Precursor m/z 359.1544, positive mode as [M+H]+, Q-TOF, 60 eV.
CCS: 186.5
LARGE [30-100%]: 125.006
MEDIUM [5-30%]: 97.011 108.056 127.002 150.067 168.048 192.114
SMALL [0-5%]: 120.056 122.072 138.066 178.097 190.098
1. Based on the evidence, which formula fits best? C18H22N4O2S
2. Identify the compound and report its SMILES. c1cc(C)sc1C(=O)N1CCOC(c2ccnc(N3CCCC3)n2)C1
